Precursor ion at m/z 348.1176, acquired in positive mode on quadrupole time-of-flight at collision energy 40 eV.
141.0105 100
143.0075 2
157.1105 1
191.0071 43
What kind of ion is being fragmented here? [M+H]+. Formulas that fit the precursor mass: C16H20ClF2NO3 (+1.0 ppm), C12H21F4N3S2 (-2.8 ppm), C12H13F4N7O (-4.2 ppm); 79 CHNOPSFCl formulas within 10 ppm. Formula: C16H20ClF2NO3. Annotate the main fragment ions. 191.0071 C8H6ClF2O+; 141.0105 C7H6ClO+. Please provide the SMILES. FC(F)Oc1ccc(CN2CCOC3(CCOCC3)C2)cc1Cl.
